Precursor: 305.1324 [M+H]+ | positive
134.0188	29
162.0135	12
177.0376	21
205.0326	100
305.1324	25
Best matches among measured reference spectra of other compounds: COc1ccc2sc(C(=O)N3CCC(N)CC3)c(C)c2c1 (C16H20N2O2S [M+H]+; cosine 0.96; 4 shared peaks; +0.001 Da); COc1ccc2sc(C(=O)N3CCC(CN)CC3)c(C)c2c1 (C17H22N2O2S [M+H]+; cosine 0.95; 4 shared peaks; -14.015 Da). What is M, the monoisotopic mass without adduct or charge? 304.1245. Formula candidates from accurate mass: C14H14F2N6 (+1.1 ppm), C16H20N2O2S (+1.9 ppm), C21H17FO (-4.0 ppm); 42 CHNOPSFCl formulas within 10 ppm. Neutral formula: C16H20N2O2S. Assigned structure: COc1ccc2sc(C(=O)N(C)C3CCNC3)c(C)c2c1. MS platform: Bruker timsTOF Pro 2. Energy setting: 20/40/60 eV combined. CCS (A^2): 252.8.
